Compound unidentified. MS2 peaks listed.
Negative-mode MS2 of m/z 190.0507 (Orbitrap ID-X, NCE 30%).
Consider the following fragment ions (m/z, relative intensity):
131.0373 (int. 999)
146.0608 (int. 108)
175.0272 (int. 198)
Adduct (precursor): [M-H]-
What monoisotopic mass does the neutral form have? 191.0582
Q: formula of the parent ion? C10H8NO3-
Calculated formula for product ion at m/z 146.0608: C9H8NO-
What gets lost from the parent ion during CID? CH3 (a methyl radical) to 175.0272; CO2 (carbon dioxide) to 146.0608
Anyone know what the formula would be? C10H9NO3
What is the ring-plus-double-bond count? 7
Connectivity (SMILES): COc1ccc2[nH]cc(C(=O)O)c2c1
